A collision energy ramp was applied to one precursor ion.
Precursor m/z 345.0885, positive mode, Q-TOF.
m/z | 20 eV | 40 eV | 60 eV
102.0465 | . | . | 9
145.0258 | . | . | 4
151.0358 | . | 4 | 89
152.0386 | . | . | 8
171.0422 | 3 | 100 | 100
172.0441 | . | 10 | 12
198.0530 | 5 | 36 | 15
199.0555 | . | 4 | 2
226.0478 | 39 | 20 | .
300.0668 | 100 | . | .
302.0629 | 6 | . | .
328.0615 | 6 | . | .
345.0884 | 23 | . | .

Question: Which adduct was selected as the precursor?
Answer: [M+H]+
Question: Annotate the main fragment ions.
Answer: 300.0668 C14H13F3NOS+, 226.0478 C11H7F3NO+, 198.0530 C10H7F3N+
Question: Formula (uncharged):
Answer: C15H15F3N2O2S
Question: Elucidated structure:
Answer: CCC(SCc1coc(-c2ccc(C(F)(F)F)cc2)n1)C(N)=O
